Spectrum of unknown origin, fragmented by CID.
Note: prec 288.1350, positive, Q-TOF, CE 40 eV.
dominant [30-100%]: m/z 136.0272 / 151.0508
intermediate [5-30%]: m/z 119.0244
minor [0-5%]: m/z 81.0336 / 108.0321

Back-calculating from [M+H]+, 288.1350 - 1.0073 yields a neutral mass of 287.1277 Da.
Searched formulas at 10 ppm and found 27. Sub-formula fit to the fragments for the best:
C15H17N3O3 +2.5 ppm, 100%
C9H18N7O2P +6.1 ppm, 100%
C8H14FN9O2 +7.9 ppm, 100%
Equal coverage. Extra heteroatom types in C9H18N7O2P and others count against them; C15H17N3O3 stands (+2.5 ppm, RDBE 9).
Fragment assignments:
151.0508 C7H7N2O2+, loss of C8H11NO
136.0272 C6H4N2O2+, loss of C9H14NO
119.0244 C6H3N2O+, loss of C9H15NO2
108.0321 C5H4N2O+, loss of C10H14NO2
81.0336 C5H5O+, loss of C10H13N3O2
Spectrum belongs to 3-cyclopropyl-3-[(furan-2-yl)methyl]-1-(6-methoxypyridin-3-yl)urea (C15H17N3O3); structure given as COc1ccc(NC(=O)N(Cc2ccco2)C2CC2)cn1.
